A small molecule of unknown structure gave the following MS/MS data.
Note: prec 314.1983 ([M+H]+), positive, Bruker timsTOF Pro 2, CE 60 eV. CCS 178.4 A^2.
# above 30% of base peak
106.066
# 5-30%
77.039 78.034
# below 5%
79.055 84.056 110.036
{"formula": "C17H23N5O", "smiles": "O=C(NCC1CCCC1)Nc1ccn(CCc2ccncc2)n1"}
